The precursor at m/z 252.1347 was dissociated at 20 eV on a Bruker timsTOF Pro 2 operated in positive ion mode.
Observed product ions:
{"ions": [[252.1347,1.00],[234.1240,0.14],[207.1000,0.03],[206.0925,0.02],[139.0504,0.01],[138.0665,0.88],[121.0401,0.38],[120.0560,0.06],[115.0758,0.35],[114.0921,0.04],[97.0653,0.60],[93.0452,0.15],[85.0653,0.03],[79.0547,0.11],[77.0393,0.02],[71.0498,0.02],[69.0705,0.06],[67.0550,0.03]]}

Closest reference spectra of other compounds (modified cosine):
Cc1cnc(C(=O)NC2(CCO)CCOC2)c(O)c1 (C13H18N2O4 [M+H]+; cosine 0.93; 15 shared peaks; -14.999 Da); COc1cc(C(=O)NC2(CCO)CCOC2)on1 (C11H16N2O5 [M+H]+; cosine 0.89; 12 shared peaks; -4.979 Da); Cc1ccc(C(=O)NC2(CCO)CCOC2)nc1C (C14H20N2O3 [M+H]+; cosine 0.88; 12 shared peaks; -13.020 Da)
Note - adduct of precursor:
[M+H]+
Formula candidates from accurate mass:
C12H17N3O3 (+1.7 ppm), C9H18FN3O4 (-2.8 ppm), C7H18ClN7O (+5.1 ppm), C11H22ClNO3 (-5.6 ppm); 9 CHNOPSFCl formulas within 10 ppm
State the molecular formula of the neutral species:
C12H17N3O3
Which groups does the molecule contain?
amide; alcohol
Give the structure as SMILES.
Cc1nccnc1C(=O)NC1(CCO)CCOC1
Compound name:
N-[3-(2-hydroxyethyl)oxolan-3-yl]-3-methylpyrazine-2-carboxamide
